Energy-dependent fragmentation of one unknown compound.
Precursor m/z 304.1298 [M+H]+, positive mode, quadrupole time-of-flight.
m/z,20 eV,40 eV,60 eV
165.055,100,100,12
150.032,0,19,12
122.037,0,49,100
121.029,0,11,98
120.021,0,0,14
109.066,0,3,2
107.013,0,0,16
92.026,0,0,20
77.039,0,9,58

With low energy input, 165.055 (C9H9O3+) is the prominent product ion; with high energy input, 122.037 (C5H4N3O+) is.
Fragments: 165.055 C9H9O3+; 122.037 C5H4N3O+; 121.029 C7H5O2+; 120.021 C5H2N3O+; 92.026 C4H2N3+; 77.039 C6H5+
Formula: C15H17N3O4
Smiles: O=C(NCc1nc(C2CC2)no1)c1cccc(OC)c1OC
